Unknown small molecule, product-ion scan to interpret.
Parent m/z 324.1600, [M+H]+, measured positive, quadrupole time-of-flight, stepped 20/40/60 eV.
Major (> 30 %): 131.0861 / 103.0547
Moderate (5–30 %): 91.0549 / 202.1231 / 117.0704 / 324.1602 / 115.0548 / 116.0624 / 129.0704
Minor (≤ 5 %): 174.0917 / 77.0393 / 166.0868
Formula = C20H21NO3
Smiles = O=C(N1CCOc2ccc(O)cc2C1)C1(c2ccccc2)CCC1
